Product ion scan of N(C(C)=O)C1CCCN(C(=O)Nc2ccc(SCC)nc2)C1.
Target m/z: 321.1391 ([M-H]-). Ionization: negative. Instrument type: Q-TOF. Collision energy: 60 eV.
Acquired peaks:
picco 84.046: 8 "C4H6NO-"
picco 111.057: 8 "C5H7N2O-"
picco 124.009: 13 "C5H4N2S-"
picco 135.002: 17 "C6H3N2S-"
picco 137.016: 3 "C6H5N2S-"
picco 139.088: 100 "C7H11N2O-"
picco 141.103: 83 "C7H13N2O-"
picco 150.997: 76 "C6H3N2OS-"
picco 161.018: 4 "C8H5N2S-"
picco 162.039: 5
picco 189.049: 16
picco 248.089: 4
